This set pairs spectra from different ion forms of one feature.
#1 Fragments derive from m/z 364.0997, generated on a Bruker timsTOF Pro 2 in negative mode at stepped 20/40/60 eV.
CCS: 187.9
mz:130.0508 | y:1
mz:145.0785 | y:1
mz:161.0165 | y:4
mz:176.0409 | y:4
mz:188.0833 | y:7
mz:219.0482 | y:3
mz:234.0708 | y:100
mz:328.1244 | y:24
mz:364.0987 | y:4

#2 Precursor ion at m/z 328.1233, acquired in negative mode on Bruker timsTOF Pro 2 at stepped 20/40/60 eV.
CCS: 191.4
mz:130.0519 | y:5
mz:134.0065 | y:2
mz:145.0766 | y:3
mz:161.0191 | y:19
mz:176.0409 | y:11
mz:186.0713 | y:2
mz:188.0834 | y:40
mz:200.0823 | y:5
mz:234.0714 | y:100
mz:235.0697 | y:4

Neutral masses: 329.1303 from 364.0997 as [M+Cl]-; 329.1306 from 328.1233 as [M-H]-.
{"formula": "C16H19N5OS", "fragments": "from the [M-H]- precursor, 234.0714 C11H12N3OS-, 200.0823 C11H10N3O-, 188.0834 C10H10N3O-, 176.0409 C9H8N2S-, 161.0191 C8H5N2S-", "smiles": "CSCc1nc2ccccc2n1CC(=O)NCc1nc[nH]c1C"}
